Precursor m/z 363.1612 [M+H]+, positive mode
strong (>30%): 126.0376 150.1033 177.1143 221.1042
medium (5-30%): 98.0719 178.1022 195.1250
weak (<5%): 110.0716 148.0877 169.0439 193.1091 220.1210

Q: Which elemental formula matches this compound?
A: C16H22N6O2S
Q: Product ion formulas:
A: 221.1042 C10H13N4O2+; 195.1250 C9H15N4O+; 177.1143 C9H13N4+; 150.1033 C8H12N3+; 126.0376 C6H8NS+
Q: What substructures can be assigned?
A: lactam, urea, pyrazole, thiazole
Q: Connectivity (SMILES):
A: Cc1csc(C(C)NC(=O)NC2CCCN(c3ccn(C)n3)C2=O)n1
Q: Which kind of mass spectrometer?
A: Bruker timsTOF Pro 2
Q: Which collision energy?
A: 40 eV
Q: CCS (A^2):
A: 185.1
